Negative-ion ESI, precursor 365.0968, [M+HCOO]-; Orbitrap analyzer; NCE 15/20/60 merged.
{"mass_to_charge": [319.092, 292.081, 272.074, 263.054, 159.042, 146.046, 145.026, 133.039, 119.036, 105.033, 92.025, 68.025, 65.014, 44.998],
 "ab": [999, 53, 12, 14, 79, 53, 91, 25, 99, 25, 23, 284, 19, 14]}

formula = C14H11F3N6
smiles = FC(F)(F)c1cccc(CNc2cc(-n3cncn3)ncn2)c1
